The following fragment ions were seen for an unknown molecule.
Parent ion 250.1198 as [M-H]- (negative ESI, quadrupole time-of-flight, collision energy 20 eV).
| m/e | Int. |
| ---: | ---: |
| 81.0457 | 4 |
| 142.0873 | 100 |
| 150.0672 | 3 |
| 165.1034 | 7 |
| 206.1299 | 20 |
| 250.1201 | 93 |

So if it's [M-H]-, the molecule itself is 250.1198 + 1.0073 = 251.1271 Da.
Neutral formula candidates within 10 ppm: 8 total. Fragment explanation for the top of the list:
C12H17N3O3 +0.3 ppm, 100%
C9H18FN3O4 -4.2 ppm, 78%
C10H22NO4P -6.2 ppm, 75%
C11H22ClNO3 -6.9 ppm, 75%
Of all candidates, C12H17N3O3 explains the product ions best (+0.3 ppm, RDBE 6).
Major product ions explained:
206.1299 C11H16N3O-, loss of carbon dioxide (CO2)
165.1034 C9H13N2O-, loss of C3H3NO2
142.0873 C7H12NO2-, loss of C5H4N2O
81.0457 C4H5N2-, loss of C8H11NO3
Candidate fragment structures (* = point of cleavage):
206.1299 *C1CCN(C(=O)c2cn[nH]c2C)C(C)C1
142.0873 *N1CCC(C(=O)O)CC1C
81.0457 *c1cn[nH]c1C
The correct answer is rac-(2R,4R)-2-methyl-1-(5-methyl-1H-pyrazole-4-carbonyl)piperidine-4-carboxylic acid, C12H17N3O3, SMILES Cc1[nH]ncc1C(=O)N1CCC(C(=O)O)CC1C.
Record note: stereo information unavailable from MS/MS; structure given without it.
